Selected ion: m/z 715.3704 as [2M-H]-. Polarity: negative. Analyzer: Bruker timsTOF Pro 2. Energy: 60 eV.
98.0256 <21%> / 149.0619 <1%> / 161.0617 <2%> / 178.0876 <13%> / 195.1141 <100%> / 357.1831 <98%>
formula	C20H26N2O4
smiles	O=C(O)C(CNC(=O)C1CC(=O)N(C2CCCC2)C1)Cc1ccccc1
name	2-benzyl-3-[(1-cyclopentyl-5-oxopyrrolidin-3-yl)formamido]propanoic acid
